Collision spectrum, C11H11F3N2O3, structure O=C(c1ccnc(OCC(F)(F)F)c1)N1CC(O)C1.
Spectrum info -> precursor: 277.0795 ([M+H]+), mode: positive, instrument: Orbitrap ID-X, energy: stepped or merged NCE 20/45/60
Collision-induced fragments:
**Abundant, 30-100%** 277.080 [C11H12F3N2O3+]
**Less abundant, 5-30%** 66.010 [C4H2O+]; 90.034 [C6H4N+]; 101.019; 157.033 [C7H5F2NO+]; 177.040 [C7H6F3NO+]; 194.042; 204.027 [C8H5F3NO2+]; 209.030; 233.053 [C9H8F3N2O2+]
**Low abundance, 0-5%** 63.023 [C5H3+]; 78.033 [C5H4N+]; 100.039 [C4H6NO2+]; 105.044 [C6H5N2+]; 114.035; 122.023 [C6H4NO2+]; 151.050 [C7H7N2O2+]; 177.066 [C9H9N2O2+]; 189.023; 213.047 [C9H7F2N2O2+]
